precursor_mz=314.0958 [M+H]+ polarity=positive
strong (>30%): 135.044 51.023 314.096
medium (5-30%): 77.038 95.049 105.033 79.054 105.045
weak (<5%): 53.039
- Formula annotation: C16H15N3O2S
- Annotated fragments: 135.044 C8H7O2+; 105.033 C7H5O+; 95.049 C6H7O+; 79.054 C6H7+; 77.038 C6H5+
- Output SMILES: Cc1sc2ncnc(NCc3ccc4c(c3)OCO4)c2c1C
- Which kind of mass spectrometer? Orbitrap ID-X, MSn scans merged into one pseudo-MS2
- Energy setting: stepped or merged NCE 20/30/40/60
